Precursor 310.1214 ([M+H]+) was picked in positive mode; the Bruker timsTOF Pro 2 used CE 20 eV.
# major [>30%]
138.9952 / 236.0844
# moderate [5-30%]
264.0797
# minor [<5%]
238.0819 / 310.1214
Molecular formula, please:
C16H20ClNO3
Translate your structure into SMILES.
CCOC(=O)C1(NC(=O)c2ccccc2Cl)CCCCC1
